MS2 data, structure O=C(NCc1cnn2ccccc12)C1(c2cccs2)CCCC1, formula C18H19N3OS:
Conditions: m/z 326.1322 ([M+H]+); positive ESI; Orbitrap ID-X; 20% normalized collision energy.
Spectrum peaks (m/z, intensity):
131.060 | 100 / 326.132 | 26 / 119.060 | 11 / 174.066 | 11 / 153.073 | 3
